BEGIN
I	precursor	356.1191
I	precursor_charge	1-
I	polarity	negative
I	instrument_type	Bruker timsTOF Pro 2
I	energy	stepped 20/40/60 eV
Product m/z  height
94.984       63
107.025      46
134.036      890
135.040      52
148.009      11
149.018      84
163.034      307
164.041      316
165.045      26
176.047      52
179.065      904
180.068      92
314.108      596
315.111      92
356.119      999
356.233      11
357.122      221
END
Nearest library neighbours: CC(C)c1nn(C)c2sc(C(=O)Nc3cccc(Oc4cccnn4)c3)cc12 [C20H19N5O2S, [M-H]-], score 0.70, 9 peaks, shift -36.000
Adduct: [M-H]-
If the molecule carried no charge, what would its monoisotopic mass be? 357.1259
Which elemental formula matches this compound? C17H19N5O2S
Assigned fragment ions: 314.108 C15H16N5OS-, 179.065 C9H11N2S-, 164.041 C8H8N2S-, 163.034 C8H7N2S-, 134.036 C6H4N3O-
Neutral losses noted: C2H2O (ketene) to 314.108
2D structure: CC(=O)Nc1ncccc1NC(=O)c1cc2c(C(C)C)nn(C)c2s1
